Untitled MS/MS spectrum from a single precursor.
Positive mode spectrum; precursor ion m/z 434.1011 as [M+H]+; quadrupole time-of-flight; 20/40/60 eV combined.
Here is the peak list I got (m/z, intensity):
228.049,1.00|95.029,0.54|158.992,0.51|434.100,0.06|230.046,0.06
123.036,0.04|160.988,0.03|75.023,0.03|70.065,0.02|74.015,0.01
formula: C20H20FN3O3S2
groups: amide; nitrile; sulfonamide; thioether; benzene ring; pyrrolidine; aryl fluoride
smiles: C(=O)(Nc1ccccc1SCCC#N)C1CCCN1S(=O)(=O)c1ccc(F)cc1
